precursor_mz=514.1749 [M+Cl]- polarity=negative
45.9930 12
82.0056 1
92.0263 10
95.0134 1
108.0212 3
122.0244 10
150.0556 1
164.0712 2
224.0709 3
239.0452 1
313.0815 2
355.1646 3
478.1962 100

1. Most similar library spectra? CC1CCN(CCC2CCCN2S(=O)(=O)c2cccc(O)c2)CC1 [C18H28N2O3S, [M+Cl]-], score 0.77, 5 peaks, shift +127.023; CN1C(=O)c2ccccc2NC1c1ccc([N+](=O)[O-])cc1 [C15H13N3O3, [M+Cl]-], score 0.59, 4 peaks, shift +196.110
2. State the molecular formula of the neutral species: C26H29N3O6
3. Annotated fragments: 478.1962 C26H28N3O6-; 122.0244 C6H4NO2-; 45.9930 NO2-
4. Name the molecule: Nicardipine
5. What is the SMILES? COC(=O)C1=C(C)NC(C)=C(C(=O)OCCN(C)Cc2ccccc2)C1c1cccc([N+](=O)[O-])c1
6. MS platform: Orbitrap ID-X, MSn scans merged into one pseudo-MS2
7. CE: NCE 15/20/40/60 merged
